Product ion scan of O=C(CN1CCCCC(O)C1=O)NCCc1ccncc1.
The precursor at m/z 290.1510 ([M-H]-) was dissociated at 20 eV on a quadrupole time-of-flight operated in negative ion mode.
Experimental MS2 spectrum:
moz = 92.0480, int = 7 | moz = 114.0928, int = 5, ion = C6H12NO- | moz = 137.0736, int = 5, ion = C7H9N2O- | moz = 149.0707, int = 7, ion = C8H9N2O- | moz = 155.0819, int = 21, ion = C7H11N2O2- |
moz = 157.0993, int = 24, ion = C7H13N2O2- | moz = 167.0831, int = 100, ion = C8H11N2O2- | moz = 178.1035, int = 5 | moz = 185.0936, int = 13, ion = C8H13N2O3- | moz = 185.0978, int = 7 |
moz = 185.1026, int = 15 | moz = 290.1515, int = 17, ion = C15H20N3O3-
CCS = 171.7
